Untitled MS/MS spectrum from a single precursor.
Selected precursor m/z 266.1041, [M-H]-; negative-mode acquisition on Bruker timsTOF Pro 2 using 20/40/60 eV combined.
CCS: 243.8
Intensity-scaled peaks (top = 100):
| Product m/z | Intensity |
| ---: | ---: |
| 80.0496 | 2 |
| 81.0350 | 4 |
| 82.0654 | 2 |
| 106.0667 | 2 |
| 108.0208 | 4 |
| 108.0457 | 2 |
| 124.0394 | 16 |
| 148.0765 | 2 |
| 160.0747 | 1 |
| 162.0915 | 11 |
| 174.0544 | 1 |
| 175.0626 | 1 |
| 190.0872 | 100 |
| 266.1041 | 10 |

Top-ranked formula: C13H17NO5. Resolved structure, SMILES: COCC1(C(=O)O)CCCN1C(=O)c1occc1C.
